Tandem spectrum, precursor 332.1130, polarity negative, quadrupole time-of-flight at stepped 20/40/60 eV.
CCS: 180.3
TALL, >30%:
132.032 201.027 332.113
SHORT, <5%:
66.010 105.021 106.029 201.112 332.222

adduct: [M-H]-
candidate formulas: C10H22ClF2N5OS (+0.3 ppm), C16H14F3N5 (+0.4 ppm), C13H15F4N5O (-3.0 ppm); 62 CHNOPSFCl formulas within 10 ppm
formula: C16H14F3N5
groups: benzene ring; imidazole; pyrimidine; trifluoromethyl
smiles: c1(C(F)(F)F)nc(NCc2ccc(C3CC3)cc2)c2nc[nH]c2n1
